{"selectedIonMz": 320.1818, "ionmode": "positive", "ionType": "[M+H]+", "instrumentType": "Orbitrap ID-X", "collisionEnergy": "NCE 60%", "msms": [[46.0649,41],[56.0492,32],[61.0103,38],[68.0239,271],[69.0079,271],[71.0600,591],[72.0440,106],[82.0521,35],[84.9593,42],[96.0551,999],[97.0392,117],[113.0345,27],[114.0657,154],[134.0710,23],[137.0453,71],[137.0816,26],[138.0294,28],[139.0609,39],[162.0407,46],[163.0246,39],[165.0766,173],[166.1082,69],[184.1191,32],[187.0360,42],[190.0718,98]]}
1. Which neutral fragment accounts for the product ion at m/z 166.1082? C7H10N2O2
2. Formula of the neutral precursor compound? C14H21N7O2
3. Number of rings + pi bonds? 8
4. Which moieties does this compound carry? aniline nitrogen
5. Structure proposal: CCCOc1ccc(Oc2nc(NCC)nc(N(C)C)n2)nn1
